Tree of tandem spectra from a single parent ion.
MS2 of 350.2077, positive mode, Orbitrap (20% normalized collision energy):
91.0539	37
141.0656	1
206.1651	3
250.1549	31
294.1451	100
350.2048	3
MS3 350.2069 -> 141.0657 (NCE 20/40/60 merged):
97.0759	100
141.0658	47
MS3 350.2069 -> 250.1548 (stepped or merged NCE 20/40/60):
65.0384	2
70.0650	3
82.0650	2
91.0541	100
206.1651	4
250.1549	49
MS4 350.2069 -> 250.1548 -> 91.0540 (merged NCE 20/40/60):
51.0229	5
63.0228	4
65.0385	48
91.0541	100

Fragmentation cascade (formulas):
C18H28N3O4+ -(C12H19NO2)-> C6H9N2O2+
C18H28N3O4+ -(C5H8O2)-> C13H20N3O2+ -(C6H13N3O2)-> C7H7+
{"adduct": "[M+H]+", "formula": "C18H27N3O4", "smiles": "CC(C)(C)OC(=O)N1CCC(NC(=O)OCc2ccccc2)C(N)C1"}
